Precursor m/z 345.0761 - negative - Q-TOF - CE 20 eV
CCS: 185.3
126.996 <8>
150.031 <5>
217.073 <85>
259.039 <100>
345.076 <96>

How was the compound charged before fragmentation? [M-H]-. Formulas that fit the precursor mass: C16H15ClN4O3 (+0.3 ppm), C12H13F3N6OS (+2.9 ppm), C14H14N6O3S (-4.1 ppm), C15H19ClO7 (+4.2 ppm), C10H20Cl2N4O5 (+6.6 ppm); 107 CHNOPSFCl formulas within 10 ppm. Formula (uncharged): C16H15ClN4O3. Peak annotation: 259.039 C12H8ClN4O-; 217.073 C10H9N4O2-; 150.031 C6H4N3O2-; 126.996 C6H4ClO-. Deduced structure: CC(C)(Oc1ccc(Cl)cc1)C(=O)Nc1nnc(-c2ccoc2)[nH]1.
